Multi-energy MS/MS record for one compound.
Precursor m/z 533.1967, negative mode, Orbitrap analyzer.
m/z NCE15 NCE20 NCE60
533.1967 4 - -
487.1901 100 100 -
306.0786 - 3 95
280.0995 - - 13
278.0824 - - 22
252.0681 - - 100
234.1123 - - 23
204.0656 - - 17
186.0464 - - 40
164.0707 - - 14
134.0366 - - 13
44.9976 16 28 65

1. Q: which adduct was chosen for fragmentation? [M+HCOO]-
2. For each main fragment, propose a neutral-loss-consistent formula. 487.1901 C26H24FN6O3-
3. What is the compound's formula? C26H25FN6O3
4. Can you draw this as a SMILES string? COc1ccc(C(C)NC(=O)CCc2nnc3c4cc(-c5ccc(F)cc5)nn4ccn23)cc1OC
